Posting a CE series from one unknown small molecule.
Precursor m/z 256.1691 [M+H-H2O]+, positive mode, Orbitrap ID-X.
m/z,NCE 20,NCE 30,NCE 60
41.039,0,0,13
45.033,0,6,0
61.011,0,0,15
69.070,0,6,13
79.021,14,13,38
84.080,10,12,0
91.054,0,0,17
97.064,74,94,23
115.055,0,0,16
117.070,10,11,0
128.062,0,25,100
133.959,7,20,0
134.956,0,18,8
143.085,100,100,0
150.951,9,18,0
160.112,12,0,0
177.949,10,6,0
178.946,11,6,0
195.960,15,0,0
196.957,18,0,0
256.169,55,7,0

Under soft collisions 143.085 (C11H11+) leads; under hard collisions 128.062 (C10H8+) leads.
Q: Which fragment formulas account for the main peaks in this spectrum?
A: 160.112 C11H14N+; 143.085 C11H11+; 128.062 C10H8+; 117.070 C9H9+; 115.055 C9H7+; 97.064 C6H9O+; 91.054 C7H7+; 84.080 C5H10N+
Q: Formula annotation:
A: C17H23NO2
Q: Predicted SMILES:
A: c1ccccc1C1CCC(CNC(=O)C2CC2(C)C)O1
